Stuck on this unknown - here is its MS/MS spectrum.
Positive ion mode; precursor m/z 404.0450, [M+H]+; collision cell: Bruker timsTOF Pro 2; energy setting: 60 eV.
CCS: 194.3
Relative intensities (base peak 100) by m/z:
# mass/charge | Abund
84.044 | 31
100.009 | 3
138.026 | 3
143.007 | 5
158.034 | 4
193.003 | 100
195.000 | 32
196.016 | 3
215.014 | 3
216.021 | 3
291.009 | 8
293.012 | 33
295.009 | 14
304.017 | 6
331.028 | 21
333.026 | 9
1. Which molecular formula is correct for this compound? C16H13ClF3N3O2S
2. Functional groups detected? amide; lactam; benzene ring; thiazole; trifluoromethyl; aryl chloride
3. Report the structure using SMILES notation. O=C1CCC(C(=O)Nc2ncc(Cc3cc(C(F)(F)F)ccc3Cl)s2)N1
4. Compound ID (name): N-(5-{[2-chloro-5-(trifluoromethyl)phenyl]methyl}-1,3-thiazol-2-yl)-5-oxopyrrolidine-2-carboxamide
